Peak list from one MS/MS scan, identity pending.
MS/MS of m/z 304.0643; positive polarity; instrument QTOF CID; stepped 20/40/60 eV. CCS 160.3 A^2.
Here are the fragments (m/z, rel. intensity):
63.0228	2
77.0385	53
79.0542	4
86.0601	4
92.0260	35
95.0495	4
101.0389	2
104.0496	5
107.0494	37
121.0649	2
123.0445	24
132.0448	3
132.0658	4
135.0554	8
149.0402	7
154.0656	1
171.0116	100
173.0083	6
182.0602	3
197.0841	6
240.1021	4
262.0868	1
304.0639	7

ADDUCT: [M+H-NH3]+
FORMULA: C15H16N2O4S
SMILES: CN(c1ccccc1C(N)=O)S(=O)(=O)c1ccc(OC)cc1
